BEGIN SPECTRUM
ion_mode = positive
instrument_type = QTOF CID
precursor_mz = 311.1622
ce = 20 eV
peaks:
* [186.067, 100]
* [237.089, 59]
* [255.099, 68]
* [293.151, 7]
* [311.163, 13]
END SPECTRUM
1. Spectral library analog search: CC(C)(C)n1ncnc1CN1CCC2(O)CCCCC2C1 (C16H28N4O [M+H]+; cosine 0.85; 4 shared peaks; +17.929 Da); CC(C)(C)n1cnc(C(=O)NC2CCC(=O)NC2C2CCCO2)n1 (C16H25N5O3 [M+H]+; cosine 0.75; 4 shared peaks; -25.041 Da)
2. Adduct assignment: [M+H]+
3. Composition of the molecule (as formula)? C16H18N6O
4. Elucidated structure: CC(C)(C)n1cnc(C(=O)Nc2ccccc2-c2cc[nH]n2)n1
5. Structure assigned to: 1-tert-butyl-N-[2-(1H-pyrazol-3-yl)phenyl]-1H-1,2,4-triazole-3-carboxamide
